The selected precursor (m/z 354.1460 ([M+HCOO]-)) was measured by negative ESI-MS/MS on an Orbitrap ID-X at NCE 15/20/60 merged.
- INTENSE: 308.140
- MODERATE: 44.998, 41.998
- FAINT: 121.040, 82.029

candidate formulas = C9H21FN7O2P (-0.1 ppm), C18H19N3O2 (+0.2 ppm), C10H23N5O4S (+2.3 ppm), C15H20FN3O3 (-3.5 ppm); 13 CHNOPSFCl formulas within 5 ppm
formula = C18H19N3O2
neutral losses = CH2O2 (formic acid from the adduct) to 308.140
smiles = O=C(NCC1CC(=O)N(Cc2ccccc2)C1)c1cccnc1
